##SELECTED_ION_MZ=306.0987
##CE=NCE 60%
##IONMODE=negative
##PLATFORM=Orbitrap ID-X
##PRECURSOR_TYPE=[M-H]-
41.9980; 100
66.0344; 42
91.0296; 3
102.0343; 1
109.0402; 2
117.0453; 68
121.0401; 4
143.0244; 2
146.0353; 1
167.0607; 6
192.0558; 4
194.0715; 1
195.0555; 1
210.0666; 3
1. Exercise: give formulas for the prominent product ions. 192.0558 C12H6N3-; 167.0607 C11H7N2-; 121.0401 C6H5N2O-; 117.0453 C7H5N2-; 66.0344 C4H4N-; 41.9980 CNO-
2. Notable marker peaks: 41.9980 = cyanate
3. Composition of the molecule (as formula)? C16H13N5O2
4. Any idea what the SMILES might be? Cc1nc(Cn2cccc2C(=O)Nc2cccc(C#N)c2)no1
